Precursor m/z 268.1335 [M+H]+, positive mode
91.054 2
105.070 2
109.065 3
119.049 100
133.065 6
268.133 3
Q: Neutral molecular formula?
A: C17H17NO2
Q: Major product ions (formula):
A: 133.065 C9H9O+; 119.049 C8H7O+
Q: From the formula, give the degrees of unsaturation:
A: 10
Q: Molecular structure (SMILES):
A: Cc1cccc(C(=O)NC2COc3ccccc3C2)c1
Q: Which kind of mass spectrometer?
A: Orbitrap ID-X
Q: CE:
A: 30% (normalized)
